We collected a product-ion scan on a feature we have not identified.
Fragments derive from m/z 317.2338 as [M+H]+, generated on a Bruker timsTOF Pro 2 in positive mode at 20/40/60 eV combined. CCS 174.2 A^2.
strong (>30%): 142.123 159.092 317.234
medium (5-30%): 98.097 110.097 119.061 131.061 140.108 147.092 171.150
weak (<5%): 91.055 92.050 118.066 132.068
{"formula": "C18H28N4O", "smiles": "CCn1c(CNCC2CCN(CCO)CC2)nc2ccccc21"}
